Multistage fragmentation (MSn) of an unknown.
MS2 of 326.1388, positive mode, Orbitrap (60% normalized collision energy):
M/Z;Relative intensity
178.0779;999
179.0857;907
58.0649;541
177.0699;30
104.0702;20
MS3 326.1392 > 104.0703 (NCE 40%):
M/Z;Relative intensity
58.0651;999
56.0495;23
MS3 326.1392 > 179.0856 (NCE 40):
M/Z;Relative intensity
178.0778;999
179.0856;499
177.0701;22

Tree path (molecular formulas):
C19H20NO4+ -(C15H10O2)-> C4H10NO2+
C19H20NO4+ -(C5H9NO4)-> C14H11+
{"adduct": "[M+H]+", "formula": "C19H19NO4", "class": "Fluorenes", "name": "Fmoc-N-Me-Ala-OH", "smiles": "CC(C(=O)O)N(C)C(=O)OCC1c2ccccc2-c2ccccc21"}
